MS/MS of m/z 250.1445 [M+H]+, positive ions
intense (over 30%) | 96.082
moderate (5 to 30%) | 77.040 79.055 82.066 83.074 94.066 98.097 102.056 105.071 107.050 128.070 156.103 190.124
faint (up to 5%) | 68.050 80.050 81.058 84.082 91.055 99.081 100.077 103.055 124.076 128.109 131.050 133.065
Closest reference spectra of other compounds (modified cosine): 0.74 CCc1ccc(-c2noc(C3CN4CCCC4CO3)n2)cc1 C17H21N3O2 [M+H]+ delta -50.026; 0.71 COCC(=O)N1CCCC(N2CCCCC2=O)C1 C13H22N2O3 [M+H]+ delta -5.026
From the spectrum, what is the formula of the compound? C14H19NO3
Proposed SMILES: COC(=O)CN1CCCC1COc1ccccc1
What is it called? methyl 2-[2-(phenoxymethyl)pyrrolidin-1-yl]acetate
MS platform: Bruker timsTOF Pro 2
Which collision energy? 40 eV
CCS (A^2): 157.3
